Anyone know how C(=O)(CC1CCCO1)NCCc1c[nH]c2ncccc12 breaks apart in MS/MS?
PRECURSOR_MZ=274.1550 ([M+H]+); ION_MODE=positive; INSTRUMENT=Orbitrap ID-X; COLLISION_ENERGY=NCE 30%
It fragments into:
less abundant (5-30%): [162.1025 [C9H12N3+]	71.0490 [C4H7O+]	274.1553 [C15H20N3O2+]]
abundant (30-100%): [145.0759 [C9H9N2+]]
